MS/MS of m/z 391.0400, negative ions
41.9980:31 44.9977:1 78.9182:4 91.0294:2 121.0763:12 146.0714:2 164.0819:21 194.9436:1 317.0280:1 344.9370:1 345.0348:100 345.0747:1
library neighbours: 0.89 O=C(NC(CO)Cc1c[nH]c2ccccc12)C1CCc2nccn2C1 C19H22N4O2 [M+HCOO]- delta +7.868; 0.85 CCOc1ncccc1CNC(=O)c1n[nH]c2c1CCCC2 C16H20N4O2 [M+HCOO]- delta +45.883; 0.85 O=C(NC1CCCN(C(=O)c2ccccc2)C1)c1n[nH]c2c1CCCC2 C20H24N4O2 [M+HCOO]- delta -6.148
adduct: [M+HCOO]-
neutral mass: 346.0429
formula: C15H15BrN4O
smiles: c1(Br)ccc(C=NNC(=O)c2n[nH]c3c2CCCC3)cc1
instrument: Orbitrap ID-X
collision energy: stepped or merged NCE 15/20/60
